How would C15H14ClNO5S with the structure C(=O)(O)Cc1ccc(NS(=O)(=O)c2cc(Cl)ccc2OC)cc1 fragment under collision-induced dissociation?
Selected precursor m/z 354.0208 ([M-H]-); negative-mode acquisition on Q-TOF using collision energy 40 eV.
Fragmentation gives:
strong (>30%): 125.988 141.983 149.048 [C8H7NO2-] 150.056 [C8H8NO2-]
medium (5-30%): 78.035 106.066 [C7H8N-] 111.001 [C6H4Cl-] 141.011 [C7H6ClO-] 189.949 [C6H3ClO3S-] 204.974 [C7H6ClO3S-] 231.045 276.997 278.004 [C13H9ClNO2S-] 296.015 [C13H11ClNO3S-] 354.021 [C15H13ClNO5S-]
weak (<5%): 217.029
